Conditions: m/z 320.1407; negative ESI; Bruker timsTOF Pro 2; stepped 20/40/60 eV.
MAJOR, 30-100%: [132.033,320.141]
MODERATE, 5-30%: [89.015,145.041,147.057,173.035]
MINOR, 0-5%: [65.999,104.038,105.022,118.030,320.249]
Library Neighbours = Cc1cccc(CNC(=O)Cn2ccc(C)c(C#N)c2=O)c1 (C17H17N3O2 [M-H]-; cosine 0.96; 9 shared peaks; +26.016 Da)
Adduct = [M-H]-
Candidate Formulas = C19H19N3O2 (+0.8 ppm), C12H24FN5S2 (+7.0 ppm), C15H25ClFNO3 (-8.5 ppm); 35 CHNOPSFCl formulas within 10 ppm
Formula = C19H19N3O2
Rdbe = 12
Groups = amide; nitrile; benzene ring; pyridine
Smiles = Cc1ccn(CC(=O)NCC2(c3ccccc3)CC2)c(=O)c1C#N
